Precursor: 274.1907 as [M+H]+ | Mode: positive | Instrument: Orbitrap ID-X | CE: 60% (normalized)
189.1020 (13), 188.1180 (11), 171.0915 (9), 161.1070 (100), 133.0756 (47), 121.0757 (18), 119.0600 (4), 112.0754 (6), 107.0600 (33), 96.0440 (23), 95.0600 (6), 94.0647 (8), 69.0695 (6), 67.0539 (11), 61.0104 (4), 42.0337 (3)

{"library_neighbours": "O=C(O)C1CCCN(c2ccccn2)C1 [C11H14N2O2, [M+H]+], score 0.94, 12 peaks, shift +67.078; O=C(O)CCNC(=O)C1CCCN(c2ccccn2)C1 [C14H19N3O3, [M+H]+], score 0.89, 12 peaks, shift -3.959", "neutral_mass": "273.1841", "candidate_formulas": "C11H23F4N3 (+2.2 ppm), C16H23N3O (-2.5 ppm), C9H20FN9 (+3.1 ppm)", "formula": "C16H23N3O", "fragments": "161.1070 C10H13N2+, 133.0756 C8H9N2+, 107.0600 C6H7N2+", "groups": "amide, pyridine, piperidine", "smiles": "O=C(NC1CCCC1)C1CCCN(c2ccccn2)C1"}
